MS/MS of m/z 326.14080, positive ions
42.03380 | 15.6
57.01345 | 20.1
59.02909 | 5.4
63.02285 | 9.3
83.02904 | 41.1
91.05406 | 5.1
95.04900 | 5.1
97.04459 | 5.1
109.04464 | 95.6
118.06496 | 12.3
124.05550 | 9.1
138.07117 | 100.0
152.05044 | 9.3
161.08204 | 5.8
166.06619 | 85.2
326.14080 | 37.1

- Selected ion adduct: [M+H]+
- Mass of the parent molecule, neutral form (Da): 325.1339
- Molecular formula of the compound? C17H16FN5O
- Identify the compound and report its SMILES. Cc1ccc(-c2nnn(CC(=O)N(C)c3ccc(F)cc3)n2)cc1
- Which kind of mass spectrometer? Orbitrap ID-X, MSn scans merged into one pseudo-MS2
- Collision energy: stepped or merged NCE 20/30/40/60
